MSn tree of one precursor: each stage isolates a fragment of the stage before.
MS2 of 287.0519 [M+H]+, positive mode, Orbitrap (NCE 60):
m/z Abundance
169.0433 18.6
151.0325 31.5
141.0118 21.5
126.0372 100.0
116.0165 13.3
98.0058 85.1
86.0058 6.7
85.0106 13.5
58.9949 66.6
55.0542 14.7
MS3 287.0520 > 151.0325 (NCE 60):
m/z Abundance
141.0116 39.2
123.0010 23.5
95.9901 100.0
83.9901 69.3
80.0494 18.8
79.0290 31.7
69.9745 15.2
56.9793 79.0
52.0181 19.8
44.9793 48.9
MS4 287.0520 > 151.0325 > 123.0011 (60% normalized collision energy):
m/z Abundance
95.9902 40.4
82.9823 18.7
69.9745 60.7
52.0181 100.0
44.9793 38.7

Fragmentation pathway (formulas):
C11H15N2O3S2+ -(C4H8O3S)-> C7H7N2S+ -(C2H4)-> C5H3N2S+
{"formula": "C11H14N2O3S2", "smiles": "O=C(NS(=O)(=O)C1CCC1)c1cnc(C2CC2)s1"}
